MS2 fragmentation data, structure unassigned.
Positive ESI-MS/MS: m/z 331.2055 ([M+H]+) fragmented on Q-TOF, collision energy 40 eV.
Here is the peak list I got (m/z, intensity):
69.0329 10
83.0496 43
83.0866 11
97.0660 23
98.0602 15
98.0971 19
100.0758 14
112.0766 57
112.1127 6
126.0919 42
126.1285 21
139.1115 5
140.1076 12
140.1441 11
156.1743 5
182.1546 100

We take [M+H]+, so the intact neutral weighs 331.2055 - 1.0073 = 330.1982 Da.
formula_candidates=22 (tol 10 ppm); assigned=C16H30N2O3S; error=+1.5 ppm; rdbe=3
Annotated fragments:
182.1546 C11H20NO+, loss of C5H11NO2S
126.0919 C7H12NO+, loss of C9H19NO2S
112.0766 C6H10NO+, loss of C10H21NO2S
97.0660 C6H9O+, loss of C10H22N2O2S
83.0496 C5H7O+, loss of C11H24N2O2S
The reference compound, CC1(C)CCN(C(=O)NCCS(=O)(=O)C2CC2)CC(C)(C)C1, has the formula C16H30N2O3S.
